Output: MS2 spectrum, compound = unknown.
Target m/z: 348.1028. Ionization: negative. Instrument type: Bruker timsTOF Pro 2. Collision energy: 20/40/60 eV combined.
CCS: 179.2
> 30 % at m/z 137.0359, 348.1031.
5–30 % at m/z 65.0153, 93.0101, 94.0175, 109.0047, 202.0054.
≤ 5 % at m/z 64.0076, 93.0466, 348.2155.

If [M-H]- is correct, the neutral compound is 348.1028 + 1.0073 = 349.1101 Da.
Taking C16H19N3O4S from the 85 candidates at 10 ppm (+1.3 ppm error, RDBE 9).
Top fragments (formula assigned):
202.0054 C6H6N2O4S-, loss of C10H12N
137.0359 C6H5N2O2-, loss of C10H13NO2S
109.0047 C4HN2O2-, loss of C12H17NO2S
94.0175 C4H2N2O-, loss of C12H16NO3S
93.0101 C4HN2O-, loss of C12H17NO3S
65.0153 C3HN2-, loss of C13H17NO4S
Fragments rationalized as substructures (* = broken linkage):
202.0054 *S(=O)(=O)c1[nH]ncc1C(=O)OCC
137.0359 *c1[nH]ncc1C(=O)OCC
109.0047 *OC(=O)c1cn[nH]c1*
94.0175 *C(=O)c1cn[nH]c1*
Answer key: ethyl 5-[(6-methyl-1,2,3,4-tetrahydroquinolin-1-yl)sulfonyl]-1H-pyrazole-4-carboxylate (C16H19N3O4S); SMILES CCOC(=O)c1cn[nH]c1S(=O)(=O)N1CCCc2cc(C)ccc21
